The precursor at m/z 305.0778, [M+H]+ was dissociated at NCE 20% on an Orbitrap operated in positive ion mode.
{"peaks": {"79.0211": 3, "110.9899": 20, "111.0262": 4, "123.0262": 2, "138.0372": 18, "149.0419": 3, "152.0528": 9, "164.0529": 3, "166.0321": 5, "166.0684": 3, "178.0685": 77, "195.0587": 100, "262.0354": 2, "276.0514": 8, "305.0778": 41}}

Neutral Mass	304.0704
Formula	C15H16N2OS2
Smiles	O=C(c1ccsc1)N1CC(N2CCc3sccc3C2)C1
